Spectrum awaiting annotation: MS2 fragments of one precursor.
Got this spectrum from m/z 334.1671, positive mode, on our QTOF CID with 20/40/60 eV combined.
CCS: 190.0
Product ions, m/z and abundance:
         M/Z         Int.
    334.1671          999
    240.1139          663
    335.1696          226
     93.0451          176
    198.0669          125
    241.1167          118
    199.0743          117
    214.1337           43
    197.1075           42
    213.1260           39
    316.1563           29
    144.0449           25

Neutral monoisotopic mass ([M+H]+): 334.1671 - 1.0073 = 333.1598 Da
Exam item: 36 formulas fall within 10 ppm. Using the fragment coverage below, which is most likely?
C16H20FN5O2 -0.8 ppm, 77%
C11H21ClFN9 +1.7 ppm, 77%
C19H19N5O +2.6 ppm, 79%
Taking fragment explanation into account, C19H19N5O ranks highest (+2.6 ppm; RDBE 13).
Interpretation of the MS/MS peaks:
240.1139 C14H14N3O+, loss of C5H6N2
214.1337 C13H16N3+, loss of C6H4N2O
199.0743 C11H9N3O+, loss of C8H11N2
198.0669 C11H8N3O+, loss of C8H12N2
93.0451 C5H5N2+, loss of C14H15N3O
In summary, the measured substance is Cc1cnc(C(=O)Nc2cccc(-c3cn4c(n3)CCCC4)c2)cn1, of composition C19H19N5O.
